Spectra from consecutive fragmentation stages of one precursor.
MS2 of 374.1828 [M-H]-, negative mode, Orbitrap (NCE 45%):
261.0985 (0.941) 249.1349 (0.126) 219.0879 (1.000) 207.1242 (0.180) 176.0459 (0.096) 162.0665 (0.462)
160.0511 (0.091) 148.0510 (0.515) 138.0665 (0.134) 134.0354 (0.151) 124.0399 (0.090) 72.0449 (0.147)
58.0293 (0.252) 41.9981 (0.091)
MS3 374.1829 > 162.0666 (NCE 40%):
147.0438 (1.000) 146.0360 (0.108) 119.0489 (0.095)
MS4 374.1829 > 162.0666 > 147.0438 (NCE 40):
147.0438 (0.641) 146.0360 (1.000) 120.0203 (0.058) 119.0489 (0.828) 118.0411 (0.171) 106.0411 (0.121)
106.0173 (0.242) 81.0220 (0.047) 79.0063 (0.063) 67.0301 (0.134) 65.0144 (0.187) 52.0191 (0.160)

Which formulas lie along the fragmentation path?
C18H24N5O4- -(C10H16N2O3)-> C8H8N3O- -(CH3)-> C7H5N3O-
Q: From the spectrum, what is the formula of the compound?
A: C18H25N5O4
Q: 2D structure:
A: COc1ccc(NC(=O)C2CCNC(=O)C2)c(N2CCN(C(C)=O)CC2)n1
